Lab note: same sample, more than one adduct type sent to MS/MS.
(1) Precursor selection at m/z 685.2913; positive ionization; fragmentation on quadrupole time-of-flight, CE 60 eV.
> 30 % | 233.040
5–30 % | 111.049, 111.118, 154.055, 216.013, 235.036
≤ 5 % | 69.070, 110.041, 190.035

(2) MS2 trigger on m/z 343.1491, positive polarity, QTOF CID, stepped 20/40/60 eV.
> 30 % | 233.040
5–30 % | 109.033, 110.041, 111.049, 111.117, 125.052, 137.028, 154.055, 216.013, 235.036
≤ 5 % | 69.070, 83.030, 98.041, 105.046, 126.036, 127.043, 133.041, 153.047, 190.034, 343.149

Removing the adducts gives 342.1420 from 685.2913 as [2M+H]+; 342.1418 from 343.1491 as [M+H]+.
FORMULA: C16H23FN2O3S
FRAGMENTS: from the [M+H]+ precursor, 216.013 C8H7FNO3S+, 125.052 C6H6FN2+, 111.117 C8H15+, 110.041 C6H5FN+, 69.070 C5H9+
SMILES: CC1(NC(=O)c2ccc(F)c(NS(C)(=O)=O)c2)CCCCCC1
